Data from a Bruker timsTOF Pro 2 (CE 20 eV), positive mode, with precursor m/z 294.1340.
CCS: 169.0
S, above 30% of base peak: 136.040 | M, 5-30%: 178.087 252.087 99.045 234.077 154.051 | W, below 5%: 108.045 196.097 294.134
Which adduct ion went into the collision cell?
[M+H]+
Monoisotopic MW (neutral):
293.1263
What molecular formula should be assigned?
C15H19NO5
Which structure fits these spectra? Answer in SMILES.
O1CCC(C(=O)Nc2cc(C(=O)O)ccc2OC(C)C)C1
